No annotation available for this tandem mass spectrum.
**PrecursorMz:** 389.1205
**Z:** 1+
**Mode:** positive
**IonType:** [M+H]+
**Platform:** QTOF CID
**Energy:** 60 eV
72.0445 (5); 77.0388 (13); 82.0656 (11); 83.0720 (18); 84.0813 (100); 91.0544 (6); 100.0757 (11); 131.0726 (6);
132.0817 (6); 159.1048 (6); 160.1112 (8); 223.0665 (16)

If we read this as [M+H]+, the neutral should be 389.1205 - 1.0073 = 388.1132 Da.
Accurate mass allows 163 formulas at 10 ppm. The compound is C16H24N2O5S2 (+1.4 ppm, 6 rings plus double bonds).
Here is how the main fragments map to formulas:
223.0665 C11H13NO2S+, loss of C5H12NO3S
100.0757 C5H10NO+, loss of C11H15NO4S2
84.0813 C5H10N+, loss of C11H15NO5S2; tetrahydropyridinium (piperidine type)
83.0720 C5H9N+, loss of C11H16NO5S2
82.0656 C5H8N+, loss of C11H17NO5S2
77.0388 C6H5+, loss of C10H20N2O5S2; phenyl
72.0445 C3H6NO+, loss of C13H19NO4S2
Substructure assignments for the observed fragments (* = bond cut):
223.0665 *c1ccc(S(=O)(=O)N2CCCCC2)cc1
100.0757 *N1CCC(CO)C1
84.0813 *N1CCCCC1
83.0720 *N1CCCCC1
It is {1-[4-(piperidine-1-sulfonyl)benzenesulfonyl]pyrrolidin-3-yl}methanol, C16H24N2O5S2; SMILES string O=S(=O)(c1ccc(S(=O)(=O)N2CCC(CO)C2)cc1)N1CCCCC1.
